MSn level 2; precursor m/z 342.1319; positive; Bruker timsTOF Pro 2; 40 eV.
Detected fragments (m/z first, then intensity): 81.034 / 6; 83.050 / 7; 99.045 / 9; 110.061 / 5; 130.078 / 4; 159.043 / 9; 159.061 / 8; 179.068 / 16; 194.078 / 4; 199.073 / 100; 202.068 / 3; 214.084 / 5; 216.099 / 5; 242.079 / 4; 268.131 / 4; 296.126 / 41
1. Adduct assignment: [M+H]+
2. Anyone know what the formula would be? C17H18F3NO3
3. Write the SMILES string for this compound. O=C(O)C1(C(=O)N2CCC(c3ccccc3C(F)(F)F)C2)CCC1
4. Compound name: 1-{3-[2-(trifluoromethyl)phenyl]pyrrolidine-1-carbonyl}cyclobutane-1-carboxylic acid
